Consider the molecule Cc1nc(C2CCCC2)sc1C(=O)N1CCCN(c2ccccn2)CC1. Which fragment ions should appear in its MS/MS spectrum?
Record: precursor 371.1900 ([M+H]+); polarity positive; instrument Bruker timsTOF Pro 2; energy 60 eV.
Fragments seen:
70.995:8 98.006:19[C4H4NS+] 122.097:5 126.002:2[C5H4NOS+] 166.069:100[C9H12NS+] 194.064:27[C10H12NOS+]
CCS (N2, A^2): 189.9
